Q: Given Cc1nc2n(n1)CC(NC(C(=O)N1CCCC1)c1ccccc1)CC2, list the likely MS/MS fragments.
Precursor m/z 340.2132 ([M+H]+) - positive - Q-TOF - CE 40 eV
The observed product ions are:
91.0546 7 C7H7+
106.0654 6 C7H8N+
109.0764 4 C6H9N2+
118.0652 2 C8H8N+
136.0875 58 C7H10N3+
150.0667 4
160.1127 100 C11H14N+
241.1453 37 C14H17N4+
